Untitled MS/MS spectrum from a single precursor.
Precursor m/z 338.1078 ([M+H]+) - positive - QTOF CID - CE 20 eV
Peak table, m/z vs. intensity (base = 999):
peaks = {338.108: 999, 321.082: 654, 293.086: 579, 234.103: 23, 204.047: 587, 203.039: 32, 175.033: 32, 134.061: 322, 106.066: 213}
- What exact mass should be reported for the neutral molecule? 337.0997
- Formula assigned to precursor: C17H16N5OS+
- Major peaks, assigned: 321.082 C17H13N4OS+, 293.086 C16H13N4S+, 134.061 C8H8NO+
- Give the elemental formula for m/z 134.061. C8H8NO+
- List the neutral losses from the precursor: H3N (ammonia) to 321.082; CH3NO (formamide (or NH3 + CO)) to 293.086
- What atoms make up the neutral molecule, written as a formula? C17H15N5OS
- What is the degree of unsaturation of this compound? 13
- List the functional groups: amide; thioether; benzene ring; imidazole
- Best-matching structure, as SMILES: Cn1c2ccccc2n2c(SC(C(N)=O)c3ccccc3)nnc12
